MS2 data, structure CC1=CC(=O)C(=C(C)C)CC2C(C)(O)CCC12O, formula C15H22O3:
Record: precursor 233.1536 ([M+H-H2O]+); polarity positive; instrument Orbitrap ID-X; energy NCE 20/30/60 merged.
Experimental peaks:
mz	rel. int.	label
43.0178	87	C2H3O+
91.0540	64	C7H7+
99.0802	52	C6H11O+
105.0696	40	C8H9+
159.1168	38	C12H15+
175.1119	68	C12H15O+
215.1432	65	C15H19O+
233.1539	100	C15H21O2+
